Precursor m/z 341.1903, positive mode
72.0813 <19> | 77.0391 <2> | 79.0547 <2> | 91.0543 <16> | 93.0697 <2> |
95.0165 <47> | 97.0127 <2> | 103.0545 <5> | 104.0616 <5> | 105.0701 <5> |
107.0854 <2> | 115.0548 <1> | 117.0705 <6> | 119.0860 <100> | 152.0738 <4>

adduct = [M+H]+
neutral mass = 340.1821
formula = C17H28N2O3S
smiles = Cc1cc(C)cc(CC(C)NC(=O)N(C)C(C)CS(C)(=O)=O)c1
instrument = Bruker timsTOF Pro 2
collision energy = 60 eV
ccs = 177.5
